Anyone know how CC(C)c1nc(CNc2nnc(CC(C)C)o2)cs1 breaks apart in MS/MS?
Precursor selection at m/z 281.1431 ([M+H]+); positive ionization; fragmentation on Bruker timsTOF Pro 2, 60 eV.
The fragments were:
70.996, 100
77.040, 2
81.058, 2
98.006, 8
107.073, 2
140.053, 34
